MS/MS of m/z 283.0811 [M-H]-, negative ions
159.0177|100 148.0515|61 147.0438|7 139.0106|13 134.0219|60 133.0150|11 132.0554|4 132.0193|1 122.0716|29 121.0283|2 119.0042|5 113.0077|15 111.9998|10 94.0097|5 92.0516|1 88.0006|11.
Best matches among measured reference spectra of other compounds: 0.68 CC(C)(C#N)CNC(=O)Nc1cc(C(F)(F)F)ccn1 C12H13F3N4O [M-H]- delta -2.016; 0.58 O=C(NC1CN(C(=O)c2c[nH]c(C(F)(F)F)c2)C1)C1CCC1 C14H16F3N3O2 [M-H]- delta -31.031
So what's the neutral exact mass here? 284.0885
Formula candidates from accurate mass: C12H11F3N4O (-0.4 ppm), C14H17FO3S (+0.5 ppm), C7H17FN6OS2 (-1.9 ppm), C14H15ClF2N2 (-2.8 ppm); 37 CHNOPSFCl formulas within 10 ppm
Formula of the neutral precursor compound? C12H11F3N4O
In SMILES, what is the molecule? C(=O)(Nc1cc(C2CC2)n[nH]1)c1ccc(C(F)(F)F)[nH]1
Q: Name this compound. N-(3-cyclopropyl-1H-pyrazol-5-yl)-5-(trifluoromethyl)-1H-pyrrole-2-carboxamide
Which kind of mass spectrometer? Bruker timsTOF Pro 2
Collision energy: 60 eV
Collision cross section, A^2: 161.0
